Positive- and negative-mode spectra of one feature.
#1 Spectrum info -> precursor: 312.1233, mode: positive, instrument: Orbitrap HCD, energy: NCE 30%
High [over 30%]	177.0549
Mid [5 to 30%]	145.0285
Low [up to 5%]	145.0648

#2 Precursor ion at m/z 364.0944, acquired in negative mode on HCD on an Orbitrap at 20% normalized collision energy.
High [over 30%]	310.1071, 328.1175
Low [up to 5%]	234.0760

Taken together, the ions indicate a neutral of 329.1266 from 312.1233 as [M+H-H2O]+; 329.1250 from 364.0944 as [M+Cl]-.
State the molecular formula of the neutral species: C18H19NO5. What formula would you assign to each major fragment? from the [M+H-H2O]+ precursor, 177.0549 C10H9O3+; 145.0285 C9H5O2+. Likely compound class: Cinnamic acids and derivatives / Hydroxycinnamic acids and derivatives. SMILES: COc1cc(C=CC(=O)NCC(O)c2ccc(O)cc2)ccc1O. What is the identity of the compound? N-trans-Feruloyloctopamine. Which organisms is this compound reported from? Solanum melongena, Caroxylon tetrandrum, Solanum tuberosum, Antidesma pentandrum, among others.
